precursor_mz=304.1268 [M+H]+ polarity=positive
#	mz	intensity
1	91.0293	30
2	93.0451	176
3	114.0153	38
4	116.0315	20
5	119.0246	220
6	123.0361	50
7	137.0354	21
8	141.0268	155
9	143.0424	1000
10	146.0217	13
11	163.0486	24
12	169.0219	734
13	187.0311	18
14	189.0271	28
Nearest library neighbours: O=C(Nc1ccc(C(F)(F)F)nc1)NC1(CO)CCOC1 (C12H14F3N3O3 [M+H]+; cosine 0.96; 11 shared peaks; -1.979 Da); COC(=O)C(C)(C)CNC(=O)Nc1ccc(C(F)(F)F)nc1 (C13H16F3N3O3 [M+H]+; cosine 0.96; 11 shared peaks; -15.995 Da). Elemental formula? C13H16F3N3O2. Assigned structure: CC1(CNC(=O)Nc2ccc(C(F)(F)F)nc2)CCOC1. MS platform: Bruker timsTOF Pro 2. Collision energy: 60 eV. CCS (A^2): 165.7.
